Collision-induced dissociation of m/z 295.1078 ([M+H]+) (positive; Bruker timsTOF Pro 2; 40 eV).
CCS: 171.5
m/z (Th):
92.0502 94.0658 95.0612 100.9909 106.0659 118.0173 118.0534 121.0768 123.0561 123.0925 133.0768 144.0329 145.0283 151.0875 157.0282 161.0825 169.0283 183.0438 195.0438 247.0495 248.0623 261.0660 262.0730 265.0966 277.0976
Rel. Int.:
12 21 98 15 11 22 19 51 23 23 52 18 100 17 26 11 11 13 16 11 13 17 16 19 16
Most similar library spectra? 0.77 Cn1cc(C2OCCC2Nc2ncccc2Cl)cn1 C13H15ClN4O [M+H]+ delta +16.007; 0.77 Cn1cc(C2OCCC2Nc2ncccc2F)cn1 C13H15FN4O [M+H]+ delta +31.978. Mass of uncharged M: 294.0996. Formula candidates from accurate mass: C10H19F4O3P (-0.9 ppm), C11H20Cl2N4O (-3.0 ppm), C12H15ClN6O (+3.2 ppm), C9H19ClN6OS (-8.3 ppm), C15H13F3N2O (+8.6 ppm); 39 CHNOPSFCl formulas within 10 ppm. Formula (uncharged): C12H15ClN6O. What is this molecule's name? 5-chloro-N4-[(2R,3S)-2-(1-methyl-1H-pyrazol-4-yl)oxolan-3-yl]pyrimidine-4,6-diamine. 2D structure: Cn1cc(C2OCCC2Nc2ncnc(N)c2Cl)cn1.
